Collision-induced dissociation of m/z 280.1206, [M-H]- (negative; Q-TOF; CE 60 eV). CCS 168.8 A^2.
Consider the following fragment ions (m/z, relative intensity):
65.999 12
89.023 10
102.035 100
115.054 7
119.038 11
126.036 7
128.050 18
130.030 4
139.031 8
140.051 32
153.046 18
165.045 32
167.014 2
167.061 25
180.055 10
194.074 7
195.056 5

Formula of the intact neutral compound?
C15H15N5O
Substructure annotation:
amide; nitrile; benzene ring
Structure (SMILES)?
CCn1nncc1C(=O)NC1(c2cccc(C#N)c2)CC1
Molecule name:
N-[1-(3-cyanophenyl)cyclopropyl]-1-ethyl-1H-1,2,3-triazole-5-carboxamide
